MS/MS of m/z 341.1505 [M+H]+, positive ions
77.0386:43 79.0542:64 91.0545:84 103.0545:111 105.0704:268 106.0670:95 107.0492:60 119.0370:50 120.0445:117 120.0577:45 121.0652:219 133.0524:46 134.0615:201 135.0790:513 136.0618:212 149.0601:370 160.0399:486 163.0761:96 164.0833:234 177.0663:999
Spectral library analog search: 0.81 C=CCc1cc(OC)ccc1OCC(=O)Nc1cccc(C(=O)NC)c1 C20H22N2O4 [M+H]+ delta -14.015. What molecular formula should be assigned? C19H20N2O4. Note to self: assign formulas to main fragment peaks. 177.0663 C9H9N2O2+; 160.0399 C9H6NO2+; 135.0790 C9H11O+. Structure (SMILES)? C=CCc1cc(OC)ccc1OCC(=O)Nc1ccc(C(N)=O)cc1. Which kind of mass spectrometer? Bruker timsTOF Pro 2. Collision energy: 40 eV. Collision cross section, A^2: 192.6.
